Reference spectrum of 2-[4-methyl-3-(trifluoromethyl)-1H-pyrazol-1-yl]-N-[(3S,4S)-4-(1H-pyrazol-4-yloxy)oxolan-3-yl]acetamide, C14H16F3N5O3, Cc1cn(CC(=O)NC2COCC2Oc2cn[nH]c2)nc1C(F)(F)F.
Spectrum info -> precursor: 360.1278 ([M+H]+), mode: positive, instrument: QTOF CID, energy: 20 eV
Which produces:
+++ (30-100%)	320.116	340.122	360.128
++ (5-30%)	135.056	153.066	163.048	208.070	252.090	342.118
+ (0-5%)	107.061	123.056	188.064	298.092	300.109	302.106
Ion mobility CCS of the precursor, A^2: 173.3
